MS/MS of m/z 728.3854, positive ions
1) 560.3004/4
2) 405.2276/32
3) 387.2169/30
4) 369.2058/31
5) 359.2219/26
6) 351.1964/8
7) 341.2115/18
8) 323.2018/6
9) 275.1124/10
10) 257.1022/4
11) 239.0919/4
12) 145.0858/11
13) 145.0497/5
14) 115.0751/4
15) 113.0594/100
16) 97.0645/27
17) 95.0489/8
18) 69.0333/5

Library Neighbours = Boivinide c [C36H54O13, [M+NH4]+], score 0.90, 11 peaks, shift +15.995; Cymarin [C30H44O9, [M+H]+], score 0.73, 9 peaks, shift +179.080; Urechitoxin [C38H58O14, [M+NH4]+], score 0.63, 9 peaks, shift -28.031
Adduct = [M+NH4]+
Formula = C36H54O14
Np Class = Terpenoids > Steroids
Smiles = OC1C(OC2C(C)OC(OC3CCC4(C=O)C5CCC6(C)C(C7=CC(=O)OC7)CCC6(O)C5CCC4(O)C3)CC2OC)OC(CO)C(O)C1O
Name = Strophanthin K
Instrument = Orbitrap ID-X
Collision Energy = 20% (normalized)
